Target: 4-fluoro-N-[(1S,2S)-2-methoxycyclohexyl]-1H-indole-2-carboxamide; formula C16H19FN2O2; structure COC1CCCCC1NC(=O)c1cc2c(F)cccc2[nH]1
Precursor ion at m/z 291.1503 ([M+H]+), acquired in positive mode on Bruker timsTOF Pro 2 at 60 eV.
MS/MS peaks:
s, 30-100%: 107.0299 / 134.0410 [C8H5FN+]
m, 5-30%: 81.0705 [C6H9+] / 98.0972 [C6H12N+] / 162.0359 [C9H5FNO+]
w, 0-5%: 79.0549 / 109.0455 [C7H6F+] / 136.0567 [C8H7FN+]
Ion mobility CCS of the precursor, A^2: 168.3
